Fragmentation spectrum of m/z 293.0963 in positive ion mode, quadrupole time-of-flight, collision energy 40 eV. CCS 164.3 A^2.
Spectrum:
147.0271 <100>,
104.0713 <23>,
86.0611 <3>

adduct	[M+H]+
formula	C14H16N2O3S
smiles	O=C(NCc1cc2ccccc2s1)NC1COCC1O
